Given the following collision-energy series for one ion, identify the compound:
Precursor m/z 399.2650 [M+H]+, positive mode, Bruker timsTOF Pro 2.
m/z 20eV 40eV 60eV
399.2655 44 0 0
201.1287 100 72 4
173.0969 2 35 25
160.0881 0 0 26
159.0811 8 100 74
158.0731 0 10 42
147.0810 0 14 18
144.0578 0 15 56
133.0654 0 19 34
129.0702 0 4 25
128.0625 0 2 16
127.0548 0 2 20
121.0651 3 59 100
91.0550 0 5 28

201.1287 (C14H17O+) rules the low-energy spectrum, and 121.0651 (C8H9O+) rules the high-energy one.
fragments	201.1287 C14H17O+, 173.0969 C12H13O+, 160.0881 C11H12O+, 159.0811 C11H11O+, 158.0731 C11H10O+, 147.0810 C10H11O+, 144.0578 C10H8O+, 133.0654 C9H9O+
formula	C24H34N2O3
smiles	CCCC(=O)NC1CCCN(C(=O)C2(c3ccc(OC)cc3)CC3(CCC3)C2)C1
name	N-{1-[2-(4-methoxyphenyl)spiro[3.3]heptane-2-carbonyl]piperidin-3-yl}butanamide
